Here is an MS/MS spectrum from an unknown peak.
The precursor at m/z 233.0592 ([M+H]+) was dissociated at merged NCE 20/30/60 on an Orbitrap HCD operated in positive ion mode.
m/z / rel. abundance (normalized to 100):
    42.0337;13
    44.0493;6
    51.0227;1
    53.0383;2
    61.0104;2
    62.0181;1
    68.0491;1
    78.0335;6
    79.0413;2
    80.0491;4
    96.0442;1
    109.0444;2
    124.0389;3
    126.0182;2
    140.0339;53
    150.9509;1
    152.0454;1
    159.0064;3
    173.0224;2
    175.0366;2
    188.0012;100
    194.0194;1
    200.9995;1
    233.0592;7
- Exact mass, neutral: 232.0518
- Precursor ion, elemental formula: C8H13N2O4S+
- Label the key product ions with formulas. 188.0012 C6H6NO4S+; 124.0389 C6H6NO2+; 80.0491 C5H6N+; 78.0335 C5H4N+; 44.0493 C2H6N+; 42.0337 C2H4N+
- m/z 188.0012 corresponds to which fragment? C6H6NO4S+
- NEUTRAL_LOSSES: C2H7N (dimethylamine or ethylamine) to 188.0012
- Suggest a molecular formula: C8H12N2O4S
- Degrees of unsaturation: 4
- Functional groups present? carboxylic acid; sulfonamide
- Structure, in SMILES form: CN(C)S(=O)(=O)c1cc(C(=O)O)n(C)c1
